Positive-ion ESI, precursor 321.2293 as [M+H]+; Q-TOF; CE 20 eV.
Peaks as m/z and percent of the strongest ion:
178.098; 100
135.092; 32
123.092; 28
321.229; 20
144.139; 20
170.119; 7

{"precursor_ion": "C17H29N4O2+", "formula": "C17H28N4O2", "rdbe": "6", "smiles": "c1(N(C)C)ncccc1CNC(=O)N1CCCC(COC)CC1"}
